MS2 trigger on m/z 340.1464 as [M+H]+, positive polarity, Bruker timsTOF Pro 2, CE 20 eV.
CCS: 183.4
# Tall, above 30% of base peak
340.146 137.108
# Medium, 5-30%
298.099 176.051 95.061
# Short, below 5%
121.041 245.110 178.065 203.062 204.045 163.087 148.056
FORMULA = C19H18FN3O2
RDBE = 12
GROUPS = amide; benzene ring; pyridine; aryl fluoride
NAME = 2-[2-(4-fluorophenyl)-1,3-oxazol-4-yl]-N-(propan-2-yl)-N-(pyridin-3-yl)acetamide
SMILES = CC(C)N(C(=O)Cc1coc(-c2ccc(F)cc2)n1)c1cccnc1
